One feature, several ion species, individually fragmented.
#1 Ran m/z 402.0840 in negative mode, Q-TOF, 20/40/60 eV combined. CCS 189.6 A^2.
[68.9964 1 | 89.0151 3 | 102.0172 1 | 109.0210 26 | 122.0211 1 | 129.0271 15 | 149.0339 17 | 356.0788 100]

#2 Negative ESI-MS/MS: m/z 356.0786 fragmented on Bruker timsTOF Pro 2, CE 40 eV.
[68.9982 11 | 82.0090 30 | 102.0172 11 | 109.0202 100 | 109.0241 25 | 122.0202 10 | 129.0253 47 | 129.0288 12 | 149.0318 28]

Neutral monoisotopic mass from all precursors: 357.0858 from 402.0840 as [M+HCOO]-, 357.0859 from 356.0786 as [M-H]-.
{"formula": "C16H15ClF3N3O", "fragments": "from the [M+HCOO]- precursor, 356.0788 C16H14ClF3N3O-, 149.0339 C5H4F3N2-, 129.0271 C5H3F2N2-, 109.0210 C5H2FN2-", "smiles": "O=C(NCC1(c2cccc(Cl)c2)CC1)c1cnn(CC(F)(F)F)c1"}
